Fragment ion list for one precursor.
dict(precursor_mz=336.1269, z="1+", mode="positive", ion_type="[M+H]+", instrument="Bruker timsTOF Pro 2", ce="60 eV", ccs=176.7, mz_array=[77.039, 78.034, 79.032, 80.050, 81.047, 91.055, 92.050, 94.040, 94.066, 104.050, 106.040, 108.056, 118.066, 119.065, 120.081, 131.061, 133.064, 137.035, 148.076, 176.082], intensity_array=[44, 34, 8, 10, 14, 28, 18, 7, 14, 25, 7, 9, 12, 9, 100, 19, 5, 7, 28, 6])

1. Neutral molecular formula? C15H15F2N5O2
2. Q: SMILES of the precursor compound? C1CCCN1c1ccc(C(=O)Nc2ncccc2OC(F)F)nn1
